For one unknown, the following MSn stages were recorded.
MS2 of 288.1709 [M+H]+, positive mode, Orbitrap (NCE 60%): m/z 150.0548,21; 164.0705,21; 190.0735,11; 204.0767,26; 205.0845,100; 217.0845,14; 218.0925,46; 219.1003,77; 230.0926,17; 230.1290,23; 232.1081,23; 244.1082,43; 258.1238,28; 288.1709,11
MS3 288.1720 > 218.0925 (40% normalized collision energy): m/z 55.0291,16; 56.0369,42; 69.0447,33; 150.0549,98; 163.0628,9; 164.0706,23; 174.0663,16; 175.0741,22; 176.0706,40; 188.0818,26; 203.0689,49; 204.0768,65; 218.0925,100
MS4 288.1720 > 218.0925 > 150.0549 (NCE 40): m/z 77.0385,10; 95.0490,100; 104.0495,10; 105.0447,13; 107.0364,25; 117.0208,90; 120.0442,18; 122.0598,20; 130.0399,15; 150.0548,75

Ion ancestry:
C16H22N3O2+ -(C5H10)-> C11H12N3O2+
Q: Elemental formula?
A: C16H21N3O2
Q: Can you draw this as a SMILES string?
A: c12nnc(-c3ccc(OC)cc3OC)n1CCCCCC2
